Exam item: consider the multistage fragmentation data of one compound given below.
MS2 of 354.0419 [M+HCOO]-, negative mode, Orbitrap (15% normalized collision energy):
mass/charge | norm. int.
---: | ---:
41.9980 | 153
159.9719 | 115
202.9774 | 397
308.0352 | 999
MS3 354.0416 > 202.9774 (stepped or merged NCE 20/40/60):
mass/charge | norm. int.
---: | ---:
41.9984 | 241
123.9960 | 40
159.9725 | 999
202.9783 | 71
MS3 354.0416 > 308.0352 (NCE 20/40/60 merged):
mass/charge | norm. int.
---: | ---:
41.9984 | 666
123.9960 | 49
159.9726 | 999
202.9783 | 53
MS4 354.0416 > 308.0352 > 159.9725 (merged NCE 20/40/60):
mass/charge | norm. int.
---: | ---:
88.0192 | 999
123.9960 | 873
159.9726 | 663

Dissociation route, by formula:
C15H14Cl2N3O3- -(C8H9NO2)-> C7H5Cl2N2O-
C15H14Cl2N3O3- -(CH2O2)-> C14H12Cl2N3O- -(C8H8N2O)-> C6H4Cl2N-
Question: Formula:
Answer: C14H13Cl2N3O
Question: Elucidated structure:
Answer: O=C(NCCc1ccncc1)Nc1ccc(Cl)c(Cl)c1
